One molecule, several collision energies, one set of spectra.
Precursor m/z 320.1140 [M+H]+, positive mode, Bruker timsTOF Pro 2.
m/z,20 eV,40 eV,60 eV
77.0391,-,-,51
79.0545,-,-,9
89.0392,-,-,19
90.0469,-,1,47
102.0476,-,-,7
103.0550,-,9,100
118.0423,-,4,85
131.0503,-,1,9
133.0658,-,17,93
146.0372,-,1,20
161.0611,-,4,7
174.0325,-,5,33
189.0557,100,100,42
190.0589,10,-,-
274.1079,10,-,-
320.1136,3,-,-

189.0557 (C11H9O3+) rules the low-energy spectrum, and 103.0550 (C8H7+) rules the high-energy one.
1. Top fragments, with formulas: 274.1079 C15H16NO4+, 189.0557 C11H9O3+, 146.0372 C9H6O2+, 133.0658 C9H9O+, 118.0423 C8H6O+, 103.0550 C8H7+, 77.0391 C6H5+
2. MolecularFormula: C16H17NO6
3. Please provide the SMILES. COc1cccc2c(C)c(C(=O)N3CCOCC3C(=O)O)oc12
